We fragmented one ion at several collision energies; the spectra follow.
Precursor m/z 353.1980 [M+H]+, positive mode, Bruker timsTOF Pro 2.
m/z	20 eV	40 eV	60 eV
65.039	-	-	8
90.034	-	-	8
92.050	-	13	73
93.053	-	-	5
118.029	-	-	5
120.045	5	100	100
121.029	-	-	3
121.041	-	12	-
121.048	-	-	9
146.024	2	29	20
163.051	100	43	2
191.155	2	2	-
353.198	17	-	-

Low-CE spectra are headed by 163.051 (C8H7N2O2+); high-CE spectra are headed by 120.045 (C7H6NO+).
FORMULA	C20H24N4O2
SMILES	Cc1cccc(N2CCN(C(=O)c3ccc(NC(N)=O)cc3)CC2)c1C
NAME	{4-[4-(2,3-dimethylphenyl)piperazine-1-carbonyl]phenyl}urea
